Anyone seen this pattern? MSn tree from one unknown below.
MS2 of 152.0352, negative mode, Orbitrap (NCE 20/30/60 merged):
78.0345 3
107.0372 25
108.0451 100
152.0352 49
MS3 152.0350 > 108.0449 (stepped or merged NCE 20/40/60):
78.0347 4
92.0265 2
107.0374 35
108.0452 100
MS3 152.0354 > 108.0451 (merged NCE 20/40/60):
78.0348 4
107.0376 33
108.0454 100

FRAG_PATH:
C7H6NO3- -(CO2)-> C6H6NO-
C7H6NO3- -(CO2)-> C6H6NO-
adduct: [M-H]-
formula: C7H7NO3
class: Benzenoids > Benzene and substituted derivatives > Benzoic acids and derivatives
smiles: Nc1ccc(O)c(C(=O)O)c1
name: 5-Aminosalicylic acid
